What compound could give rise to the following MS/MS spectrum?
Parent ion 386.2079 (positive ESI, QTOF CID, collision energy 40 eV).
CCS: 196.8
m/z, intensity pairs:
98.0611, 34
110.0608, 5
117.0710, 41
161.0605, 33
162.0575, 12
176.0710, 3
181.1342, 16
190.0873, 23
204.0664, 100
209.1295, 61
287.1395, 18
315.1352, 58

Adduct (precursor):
[M+H]+
Which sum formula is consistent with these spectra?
C21H27N3O4
Elucidated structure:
O=C(O)c1cccc2c1CCN(C(=O)C1CCCN(C(=O)N3CCCC3)C1)C2
